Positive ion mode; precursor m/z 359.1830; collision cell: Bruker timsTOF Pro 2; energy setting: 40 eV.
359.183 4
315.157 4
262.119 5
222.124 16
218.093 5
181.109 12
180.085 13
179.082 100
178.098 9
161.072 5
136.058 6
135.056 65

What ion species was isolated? [M+H]+. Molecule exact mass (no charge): 358.1753. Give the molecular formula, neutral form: C17H22N6O3. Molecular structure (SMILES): CC1Cc2c(C(=O)N3CCN(c4cnn(C)c4)C(=O)C3)n[nH]c2C(C)O1.
